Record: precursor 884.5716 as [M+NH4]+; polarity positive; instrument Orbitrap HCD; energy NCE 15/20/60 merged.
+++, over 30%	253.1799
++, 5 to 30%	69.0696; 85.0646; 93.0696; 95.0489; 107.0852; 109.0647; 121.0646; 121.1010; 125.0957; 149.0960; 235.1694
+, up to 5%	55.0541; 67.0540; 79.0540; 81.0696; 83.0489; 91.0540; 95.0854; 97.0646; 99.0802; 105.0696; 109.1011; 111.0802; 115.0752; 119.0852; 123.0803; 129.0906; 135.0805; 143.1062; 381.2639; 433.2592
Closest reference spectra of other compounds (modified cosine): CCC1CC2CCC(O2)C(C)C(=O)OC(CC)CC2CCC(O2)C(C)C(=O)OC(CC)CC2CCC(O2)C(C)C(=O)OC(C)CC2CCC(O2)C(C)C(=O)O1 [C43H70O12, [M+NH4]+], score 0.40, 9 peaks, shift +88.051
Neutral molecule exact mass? 866.5392
Formula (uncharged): C47H78O14
Equivalents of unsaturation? 9
What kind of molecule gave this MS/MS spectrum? Lipids and lipid-like molecules > Fatty Acyls > Fatty acids and conjugates
NP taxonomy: Polyketides > Polyethers
SMILES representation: COC1CCC(OC2CC(C3(C)CCC4(CC(O)C(C)C(C(C)C=C(C)C(=O)C(C)CC(C)C(=O)O)O4)O3)OC3(OC(C4OC(O)(CO)C(C)CC4C)CC3C)C2C)OC1C
Molecule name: Dianemycin
Reported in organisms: Streptomyces bingchenggensis, Streptomyces nanchangensis and 1 more
